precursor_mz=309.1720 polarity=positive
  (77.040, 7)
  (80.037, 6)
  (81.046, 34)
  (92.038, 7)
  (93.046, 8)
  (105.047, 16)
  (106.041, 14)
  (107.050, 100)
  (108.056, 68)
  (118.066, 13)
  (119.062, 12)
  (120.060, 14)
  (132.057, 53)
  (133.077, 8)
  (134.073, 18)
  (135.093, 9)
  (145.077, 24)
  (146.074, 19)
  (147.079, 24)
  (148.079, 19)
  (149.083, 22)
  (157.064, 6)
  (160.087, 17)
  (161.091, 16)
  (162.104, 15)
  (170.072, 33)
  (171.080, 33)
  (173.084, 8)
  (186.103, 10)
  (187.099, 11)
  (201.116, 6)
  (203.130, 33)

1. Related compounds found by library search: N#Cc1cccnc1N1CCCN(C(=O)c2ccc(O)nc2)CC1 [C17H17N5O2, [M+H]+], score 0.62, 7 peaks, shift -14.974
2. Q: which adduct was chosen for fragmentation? [M+H]+
3. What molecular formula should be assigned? C18H20N4O
4. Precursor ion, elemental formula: C18H21N4O+
5. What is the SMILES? Cc1nc(N2Cc3ccccc3OC(C)(C)C2)c2cc[nH]c2n1
6. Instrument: Bruker timsTOF Pro 2
7. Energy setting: 60 eV
